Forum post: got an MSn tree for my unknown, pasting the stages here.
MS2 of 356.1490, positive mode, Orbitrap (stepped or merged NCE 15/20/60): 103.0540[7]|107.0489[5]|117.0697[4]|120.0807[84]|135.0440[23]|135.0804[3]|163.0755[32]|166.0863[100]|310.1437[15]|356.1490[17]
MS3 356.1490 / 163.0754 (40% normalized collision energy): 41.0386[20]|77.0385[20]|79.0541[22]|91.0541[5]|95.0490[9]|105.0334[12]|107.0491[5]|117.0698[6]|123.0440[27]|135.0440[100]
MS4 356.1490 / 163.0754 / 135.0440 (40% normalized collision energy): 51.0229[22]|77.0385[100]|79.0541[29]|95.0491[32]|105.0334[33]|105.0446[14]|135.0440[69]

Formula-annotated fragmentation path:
C20H22NO5+, minus C10H11NO3 gives C10H11O2+, minus C2H4 gives C8H7O2+
What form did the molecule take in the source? [M+H]+. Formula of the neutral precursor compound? C20H21NO5. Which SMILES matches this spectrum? O=C(Cc1ccc2c(c1)OCCCO2)NC(Cc1ccccc1)C(=O)O.
